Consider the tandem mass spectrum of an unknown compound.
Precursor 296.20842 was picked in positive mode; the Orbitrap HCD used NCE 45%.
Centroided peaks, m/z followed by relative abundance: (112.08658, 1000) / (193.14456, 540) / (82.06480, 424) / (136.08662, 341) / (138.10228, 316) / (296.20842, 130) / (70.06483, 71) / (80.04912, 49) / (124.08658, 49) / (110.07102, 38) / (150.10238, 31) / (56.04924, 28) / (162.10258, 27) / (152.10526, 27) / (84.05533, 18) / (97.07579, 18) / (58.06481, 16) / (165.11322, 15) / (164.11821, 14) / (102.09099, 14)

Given [M+H]+, one obtains M = 296.20842 - 1.0073 = 295.2011 Da.
For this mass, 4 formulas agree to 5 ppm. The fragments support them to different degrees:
C14H25N5O2 +1.1 ppm, 100%
C11H26FN5O3 -2.8 ppm, 4%
C9H26ClN9 +4.0 ppm, 4%
C12H30N3O3P -4.5 ppm, 4%
C9H26ClN9 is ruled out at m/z 193.14456, a fragment that C14H25N5O2 explains as C10H17N4+.
Formula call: C14H25N5O2 | +1.1 ppm | RDBE 5
So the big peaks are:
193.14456 C10H17N4+, loss of C4H9NO2
138.10228 C7H12N3+, loss of C7H14N2O2
136.08662 C7H10N3+, loss of C7H16N2O2
112.08658 C5H10N3+, loss of C9H16N2O2
82.06480 C5H8N+, loss of C9H18N4O2
Annotated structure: 2-(4-(1-ethyl-1H-imidazol-2-yl)piperazin-1-yl)-N-(2-methoxyethyl)acetamide (C14H25N5O2), CCn1ccnc1N1CCN(CC(=O)NCCOC)CC1
